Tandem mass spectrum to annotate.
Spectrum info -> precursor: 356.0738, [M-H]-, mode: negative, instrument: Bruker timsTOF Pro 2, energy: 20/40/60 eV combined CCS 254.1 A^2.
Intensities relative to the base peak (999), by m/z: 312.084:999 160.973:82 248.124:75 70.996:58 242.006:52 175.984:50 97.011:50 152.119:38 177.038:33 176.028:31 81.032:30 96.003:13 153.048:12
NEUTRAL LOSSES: CO2 (carbon dioxide) to 312.084
FORMULA: C14H19N3O4S2
SMILES: Cc1cc(S(=O)(=O)Nc2ccn(CCC(C)C)n2)sc1C(=O)O
NAME: 3-methyl-5-{[1-(3-methylbutyl)-1H-pyrazol-3-yl]sulfamoyl}thiophene-2-carboxylic acid
